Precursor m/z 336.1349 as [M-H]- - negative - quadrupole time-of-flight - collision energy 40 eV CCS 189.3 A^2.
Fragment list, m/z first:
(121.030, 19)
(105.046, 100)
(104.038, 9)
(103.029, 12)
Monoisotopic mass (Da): 337.1426. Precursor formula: C19H18N3O3-. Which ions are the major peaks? 121.030 C7H5O2-, 105.046 C6H5N2-, 104.038 C6H4N2-, 103.029 C6H3N2-. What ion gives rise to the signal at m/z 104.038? C6H4N2-. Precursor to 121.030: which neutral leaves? C12H13N3O. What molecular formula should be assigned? C19H19N3O3. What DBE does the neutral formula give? 12. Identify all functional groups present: amide; nitrile; benzene ring. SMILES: C1CC1C(NC(=O)c1cc(C#N)cn1C)c1ccc2c(c1)OCCO2.
